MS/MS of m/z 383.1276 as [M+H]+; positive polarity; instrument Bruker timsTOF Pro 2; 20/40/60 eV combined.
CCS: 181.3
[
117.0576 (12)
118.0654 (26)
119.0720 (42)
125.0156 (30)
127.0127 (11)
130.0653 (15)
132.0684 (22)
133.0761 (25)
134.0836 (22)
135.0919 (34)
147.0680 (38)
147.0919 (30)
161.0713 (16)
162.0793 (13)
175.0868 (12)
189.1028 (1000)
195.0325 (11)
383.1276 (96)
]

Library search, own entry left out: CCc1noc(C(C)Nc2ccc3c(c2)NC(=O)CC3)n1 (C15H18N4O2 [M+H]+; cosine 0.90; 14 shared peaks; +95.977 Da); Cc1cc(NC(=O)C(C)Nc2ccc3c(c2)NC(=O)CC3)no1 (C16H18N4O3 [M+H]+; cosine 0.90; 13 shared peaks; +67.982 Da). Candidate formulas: C20H19ClN4O2 (+1.8 ppm), C18H15F5N4 (-3.6 ppm), C15H20Cl2N8 (+4.0 ppm), C13H21F3N6S2 (-4.7 ppm), C10H22F3N4O6P (-6.8 ppm); 149 CHNOPSFCl formulas within 10 ppm. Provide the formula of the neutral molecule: C20H19ClN4O2. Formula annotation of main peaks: 189.1028 C11H13N2O+, 135.0919 C8H11N2+, 119.0720 C8H9N+. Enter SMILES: CC(Nc1ccc2c(c1)NC(=O)CC2)c1nc(Cc2ccc(Cl)cc2)no1.
